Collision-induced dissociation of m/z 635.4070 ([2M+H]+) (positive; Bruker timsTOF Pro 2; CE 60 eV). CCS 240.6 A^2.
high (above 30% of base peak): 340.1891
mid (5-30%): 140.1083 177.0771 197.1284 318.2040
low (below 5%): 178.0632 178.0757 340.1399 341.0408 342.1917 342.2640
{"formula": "C19H27NO3", "precursor_ion": "C38H55N2O6+", "smiles": "Cc1ccc(CCC(=O)N2CCCC(CC(=O)O)CC2)c(C)c1"}
